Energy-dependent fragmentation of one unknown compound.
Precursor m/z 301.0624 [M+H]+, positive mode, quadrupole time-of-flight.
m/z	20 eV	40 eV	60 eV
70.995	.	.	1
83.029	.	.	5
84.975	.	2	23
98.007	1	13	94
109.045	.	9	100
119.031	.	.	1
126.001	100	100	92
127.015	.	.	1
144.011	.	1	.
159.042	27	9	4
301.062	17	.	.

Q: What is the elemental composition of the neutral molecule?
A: C13H11F3N2OS
Q: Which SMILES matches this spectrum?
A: Cc1nc(C(=O)NC(c2ccccc2)C(F)(F)F)cs1
